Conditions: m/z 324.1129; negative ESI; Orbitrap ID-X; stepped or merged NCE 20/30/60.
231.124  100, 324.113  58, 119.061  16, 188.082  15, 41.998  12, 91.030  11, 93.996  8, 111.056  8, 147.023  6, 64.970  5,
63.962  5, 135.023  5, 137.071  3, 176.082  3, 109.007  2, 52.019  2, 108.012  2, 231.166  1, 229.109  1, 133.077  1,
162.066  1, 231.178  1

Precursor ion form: [M-H]-
State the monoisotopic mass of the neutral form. 325.1209
Which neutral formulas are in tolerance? C8H20ClN9OS (+0.5 ppm), C12H23NO7S (+2.0 ppm), C13H19N5O3S (-2.1 ppm), C14H25Cl2NO3 (-3.0 ppm); 20 CHNOPSFCl formulas within 5 ppm
Which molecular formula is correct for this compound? C13H19N5O3S
Determine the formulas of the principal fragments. 231.124 C12H15N4O-, 119.061 C7H7N2-, 93.996 CH4NO2S-, 91.030 C5H3N2-, 41.998 CNO-
Contained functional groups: amide; sulfonamide; piperazine; pyrimidine
Predicted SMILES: CNS(=O)(=O)N1CCN(C(=O)c2ccnc(C3CC3)n2)CC1
